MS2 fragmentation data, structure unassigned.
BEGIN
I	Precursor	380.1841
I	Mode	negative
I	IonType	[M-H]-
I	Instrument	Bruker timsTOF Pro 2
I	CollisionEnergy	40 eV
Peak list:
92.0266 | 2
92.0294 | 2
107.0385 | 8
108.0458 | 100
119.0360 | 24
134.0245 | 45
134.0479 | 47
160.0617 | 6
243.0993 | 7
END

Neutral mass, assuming [M-H]-: 380.1841 + 1.0073 = 381.1914 Da.
Elemental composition C19H23N7O2 (+0.1 ppm, RDBE 12), picked from 58 formulas within 10 ppm.
Subformula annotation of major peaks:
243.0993 C11H11N6O-, loss of C8H11NO
160.0617 C7H6N5-, loss of C12H16N2O2
134.0479 C5H4N5-, loss of C14H18N2O2
134.0245 C7H4NO2-, loss of C12H18N6
119.0360 C5H3N4-, loss of C14H19N3O2
108.0458 C6H6NO-, loss of C13H16N6O
Thus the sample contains N-(2-ethoxyphenyl)-2-(4-{[1,2,4]triazolo[4,3-b]pyridazin-6-yl}piperazin-1-yl)acetamide (C19H23N7O2), drawn as CCOc1ccccc1NC(=O)CN1CCN(c2ccc3nncn3n2)CC1.
